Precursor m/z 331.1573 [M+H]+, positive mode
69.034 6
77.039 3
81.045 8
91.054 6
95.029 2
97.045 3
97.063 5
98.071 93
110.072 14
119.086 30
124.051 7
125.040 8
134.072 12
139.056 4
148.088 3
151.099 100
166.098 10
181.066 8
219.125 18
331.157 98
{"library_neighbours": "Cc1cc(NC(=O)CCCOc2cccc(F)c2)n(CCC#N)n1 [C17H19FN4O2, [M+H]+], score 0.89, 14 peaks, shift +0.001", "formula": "C17H19FN4O2", "fragments": "181.066 C10H10FO2+; 134.072 C7H8N3+; 125.040 C7H6FO+; 119.086 C9H11+; 110.072 C5H8N3+; 98.071 C4H8N3+; 91.054 C7H7+; 81.045 C4H5N2+", "smiles": "Cc1cc(NC(=O)CCCOc2ccccc2F)n(CCC#N)n1", "instrument": "Bruker timsTOF Pro 2", "collision_energy": "stepped 20/40/60 eV", "ccs": "176.8"}
